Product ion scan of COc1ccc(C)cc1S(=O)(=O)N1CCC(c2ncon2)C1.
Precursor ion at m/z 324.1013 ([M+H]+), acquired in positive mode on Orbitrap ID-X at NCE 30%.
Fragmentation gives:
(203.0373 100) / (202.0281 24) "C6H8N3O3S+" / (185.0268 41) "C8H9O3S+" / (138.0662 29) "C6H8N3O+" / (137.0597 35) / (121.0648 16) "C8H9O+" / (93.0698 81) "C7H9+" / (91.0542 20) "C7H7+"
